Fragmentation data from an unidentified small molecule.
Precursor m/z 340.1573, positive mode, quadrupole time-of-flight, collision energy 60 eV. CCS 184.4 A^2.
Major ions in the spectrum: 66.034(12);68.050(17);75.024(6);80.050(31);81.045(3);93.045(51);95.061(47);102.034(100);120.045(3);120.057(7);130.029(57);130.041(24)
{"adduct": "[M+H]+", "formula": "C18H18FN5O", "smiles": "N#Cc1cccc(C(=O)NCC2CC(F)CN2Cc2cncnc2)c1"}
